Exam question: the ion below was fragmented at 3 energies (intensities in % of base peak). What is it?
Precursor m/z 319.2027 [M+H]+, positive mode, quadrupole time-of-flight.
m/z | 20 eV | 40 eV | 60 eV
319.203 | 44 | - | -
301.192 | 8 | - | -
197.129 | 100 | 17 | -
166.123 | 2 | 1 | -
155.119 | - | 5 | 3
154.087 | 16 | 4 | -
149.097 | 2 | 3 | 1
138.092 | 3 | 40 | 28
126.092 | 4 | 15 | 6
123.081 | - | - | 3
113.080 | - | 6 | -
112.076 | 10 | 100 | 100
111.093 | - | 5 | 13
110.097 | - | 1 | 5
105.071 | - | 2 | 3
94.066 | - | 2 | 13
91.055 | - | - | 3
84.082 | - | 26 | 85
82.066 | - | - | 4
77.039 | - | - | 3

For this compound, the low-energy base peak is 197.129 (C10H17N2O2+) and the high-energy base peak is 112.076 (C6H10NO+).
Question: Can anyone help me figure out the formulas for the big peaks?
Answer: 197.129 C10H17N2O2+; 154.087 C8H12NO2+; 138.092 C8H12NO+; 126.092 C7H12NO+; 112.076 C6H10NO+; 111.093 C6H11N2+; 94.066 C6H8N+; 84.082 C5H10N+
Question: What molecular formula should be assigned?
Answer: C18H26N2O3
Question: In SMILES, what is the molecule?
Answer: CC(=O)N1CCCC(C(=O)NCCOc2cc(C)cc(C)c2)C1
